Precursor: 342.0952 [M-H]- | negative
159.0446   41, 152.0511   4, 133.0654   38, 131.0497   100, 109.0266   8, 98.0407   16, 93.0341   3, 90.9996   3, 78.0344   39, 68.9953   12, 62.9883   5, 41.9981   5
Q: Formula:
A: C16H16F3NO4
Q: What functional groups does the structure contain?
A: carboxylic acid; amide; benzene ring; pyrrolidine; trifluoromethyl
Q: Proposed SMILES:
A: O=C(C1COc2ccccc2C1)N1CCC(C(=O)O)(C(F)(F)F)C1
Q: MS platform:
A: Orbitrap ID-X
Q: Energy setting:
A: NCE 60
